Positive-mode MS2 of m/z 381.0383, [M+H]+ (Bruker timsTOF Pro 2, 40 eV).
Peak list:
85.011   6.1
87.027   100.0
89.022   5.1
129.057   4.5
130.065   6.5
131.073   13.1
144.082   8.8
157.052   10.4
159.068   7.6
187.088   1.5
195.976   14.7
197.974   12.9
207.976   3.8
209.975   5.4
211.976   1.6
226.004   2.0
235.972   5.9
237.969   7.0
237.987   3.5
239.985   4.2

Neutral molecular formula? C15H17BrN4OS. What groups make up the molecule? amide, thioether, benzene ring, aryl bromide. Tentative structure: Cc1c(C(=O)N(C)C2CCSC2)nnn1-c1cccc(Br)c1.
